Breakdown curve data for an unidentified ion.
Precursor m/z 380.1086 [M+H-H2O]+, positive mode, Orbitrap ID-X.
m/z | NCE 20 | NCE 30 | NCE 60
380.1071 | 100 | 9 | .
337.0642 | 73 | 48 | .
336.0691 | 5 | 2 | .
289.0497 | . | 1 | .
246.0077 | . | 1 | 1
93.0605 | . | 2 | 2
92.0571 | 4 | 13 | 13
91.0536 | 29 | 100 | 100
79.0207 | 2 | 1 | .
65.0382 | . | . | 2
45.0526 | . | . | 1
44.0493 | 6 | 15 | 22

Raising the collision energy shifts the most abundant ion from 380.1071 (C17H22N3O3S2+) to 91.0536 (C7H7+).
1. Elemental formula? C17H23N3O4S2
2. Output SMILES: CCS(=O)(=O)c1nnc(NC(=O)C(C)Oc2cc(C)ccc2C(C)C)s1
